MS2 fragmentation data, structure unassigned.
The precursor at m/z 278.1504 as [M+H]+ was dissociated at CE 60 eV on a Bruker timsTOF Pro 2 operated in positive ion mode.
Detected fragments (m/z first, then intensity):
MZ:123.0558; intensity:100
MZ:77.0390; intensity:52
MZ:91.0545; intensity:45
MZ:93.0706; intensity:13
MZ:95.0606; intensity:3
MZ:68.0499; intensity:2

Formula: C14H19N3O3
Smiles: C1(C(=O)O)CC2CC(NC(=O)c3nn(C)cc3C)C2C1
